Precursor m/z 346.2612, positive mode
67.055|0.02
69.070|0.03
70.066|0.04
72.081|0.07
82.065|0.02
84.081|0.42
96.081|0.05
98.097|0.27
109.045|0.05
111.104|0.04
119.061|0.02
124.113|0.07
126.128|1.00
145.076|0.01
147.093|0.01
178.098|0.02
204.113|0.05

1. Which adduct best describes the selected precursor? [M+H]+
2. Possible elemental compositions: C16H32FN5O2 (-0.2 ppm), C17H36N3O2P (-1.7 ppm), C18H36ClN3O (-2.2 ppm), C19H31N5O (+3.1 ppm); 8 CHNOPSFCl formulas within 10 ppm
3. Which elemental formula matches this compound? C19H31N5O
4. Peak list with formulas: 204.113 C11H14N3O+; 126.128 C8H16N+; 124.113 C8H14N+; 98.097 C6H12N+; 96.081 C6H10N+; 84.081 C5H10N+; 72.081 C4H10N+; 70.066 C4H8N+
5. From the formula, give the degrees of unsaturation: 7
6. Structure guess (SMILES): CCCN1CCC(N2CCN(c3cccc(C(=O)NC)n3)CC2)CC1
7. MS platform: Bruker timsTOF Pro 2
8. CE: 60 eV
9. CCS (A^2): 178.7
